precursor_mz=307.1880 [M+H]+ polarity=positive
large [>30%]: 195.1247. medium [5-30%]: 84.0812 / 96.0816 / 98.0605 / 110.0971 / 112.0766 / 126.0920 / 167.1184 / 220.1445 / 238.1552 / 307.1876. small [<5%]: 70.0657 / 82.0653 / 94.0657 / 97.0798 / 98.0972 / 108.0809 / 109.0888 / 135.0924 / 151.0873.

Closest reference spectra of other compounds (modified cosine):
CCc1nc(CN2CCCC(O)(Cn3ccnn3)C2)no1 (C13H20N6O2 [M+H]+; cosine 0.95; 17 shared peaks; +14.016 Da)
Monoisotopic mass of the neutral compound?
306.1804
Candidate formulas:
C14H22N6O2 (+1.0 ppm), C13H27ClN4O2 (-5.0 ppm), C13H26N2O6 (+5.3 ppm), C15H31O2PS (+8.1 ppm), C12H21F3N6 (+9.0 ppm); 19 CHNOPSFCl formulas within 10 ppm
What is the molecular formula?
C14H22N6O2
Parent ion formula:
C14H23N6O2+
Assigned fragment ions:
220.1445 C12H18N3O+; 195.1247 C9H15N4O+; 126.0920 C7H12NO+; 98.0605 C5H8NO+; 96.0816 C6H10N+
Total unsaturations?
7
Which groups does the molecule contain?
alcohol; tertiary amine; piperidine
What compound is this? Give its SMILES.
CC(C)c1nc(CN2CCCC(O)(Cn3ccnn3)C2)no1
MS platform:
Bruker timsTOF Pro 2
CE:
20/40/60 eV combined
Collision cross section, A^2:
169.3
